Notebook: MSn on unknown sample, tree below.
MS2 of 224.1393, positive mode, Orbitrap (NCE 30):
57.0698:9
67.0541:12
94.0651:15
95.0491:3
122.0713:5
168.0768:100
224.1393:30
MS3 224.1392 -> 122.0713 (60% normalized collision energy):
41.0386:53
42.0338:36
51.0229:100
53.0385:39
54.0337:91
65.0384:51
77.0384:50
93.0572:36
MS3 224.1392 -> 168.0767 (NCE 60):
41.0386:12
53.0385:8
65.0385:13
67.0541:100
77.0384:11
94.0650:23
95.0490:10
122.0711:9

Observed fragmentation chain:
C11H18N3O2+ -(C5H10O2)-> C6H8N3+
C11H18N3O2+ -(C4H8)-> C7H10N3O2+
Which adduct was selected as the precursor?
[M+H]+
Chemical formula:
C11H17N3O2
Report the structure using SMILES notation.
C(C(C)C)n1nnc2c1CC(C(=O)O)CC2
